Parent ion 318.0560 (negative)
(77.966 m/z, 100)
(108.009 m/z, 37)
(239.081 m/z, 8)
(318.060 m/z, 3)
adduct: [M-H]-
candidate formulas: C14H13N3O4S (+1.9 ppm), C10H20F2NO2PS2 (-2.6 ppm), C14H10FN3O5 (+8.9 ppm); 70 CHNOPSFCl formulas within 10 ppm
formula: C14H13N3O4S
precursor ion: C14H12N3O4S-
fragments: 239.081 C14H11N2O2-; 77.966 NO2S-
name: 4-[3-(2-phenylethyl)-1,2,4-oxadiazol-5-yl]furan-2-sulfonamide
smiles: O=S(N)(=O)c1cc(-c2nc(CCc3ccccc3)no2)co1
instrument: Bruker timsTOF Pro 2
collision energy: 40 eV
ccs: 184.2
